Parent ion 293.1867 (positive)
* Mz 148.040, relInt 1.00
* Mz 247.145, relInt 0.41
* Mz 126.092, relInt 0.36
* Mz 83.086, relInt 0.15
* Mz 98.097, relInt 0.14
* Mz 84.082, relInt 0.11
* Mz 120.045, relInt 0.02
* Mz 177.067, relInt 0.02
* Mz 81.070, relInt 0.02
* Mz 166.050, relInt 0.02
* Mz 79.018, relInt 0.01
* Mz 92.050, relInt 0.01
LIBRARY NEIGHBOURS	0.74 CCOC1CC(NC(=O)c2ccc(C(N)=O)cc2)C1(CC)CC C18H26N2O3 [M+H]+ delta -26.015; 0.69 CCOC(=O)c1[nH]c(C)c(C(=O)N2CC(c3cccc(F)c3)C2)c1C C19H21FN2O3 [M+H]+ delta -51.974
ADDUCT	[M+H]+
NEUTRAL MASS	292.1787
CANDIDATE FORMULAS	C16H24N2O3 (+2.5 ppm), C14H26F2N2S (+3.2 ppm), C11H25ClN6O (+5.4 ppm), C10H25N6O2P (+6.0 ppm), C16H24F4 (-6.8 ppm); 14 CHNOPSFCl formulas within 10 ppm
FORMULA	C16H24N2O3
PRECURSOR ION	C16H25N2O3+
FRAGMENTS	247.145 C14H19N2O2+, 148.040 C8H6NO2+, 126.092 C7H12NO+, 98.097 C6H12N+, 83.086 C6H11+
DIAGNOSTIC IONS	84.082 = tetrahydropyridinium (piperidine type)
SMILES	CCOC(=O)c1[nH]c(C)c(C(=O)N2CCCC(C)C2)c1C
INSTRUMENT	Bruker timsTOF Pro 2
COLLISION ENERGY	40 eV
CCS	172.8
